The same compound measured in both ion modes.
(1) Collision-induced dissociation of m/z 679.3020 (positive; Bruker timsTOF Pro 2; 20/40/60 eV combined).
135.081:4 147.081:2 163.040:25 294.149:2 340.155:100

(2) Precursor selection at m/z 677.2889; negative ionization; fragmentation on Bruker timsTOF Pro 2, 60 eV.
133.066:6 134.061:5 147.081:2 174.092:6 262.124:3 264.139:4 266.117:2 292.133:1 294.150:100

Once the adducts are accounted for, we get 339.1474 from 679.3020 as [2M+H]+, 339.1481 from 677.2889 as [2M-H]-.
formula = C20H21NO4
fragments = from the [2M-H]- precursor, 294.150 C19H20NO2-; 264.139 C18H18NO-; 174.092 C11H12NO-; 134.061 C8H8NO-; 133.066 C9H9O-
smiles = COc1ccc2c(c1)N(C(=O)c1cccc(CC(=O)O)c1)CCCC2
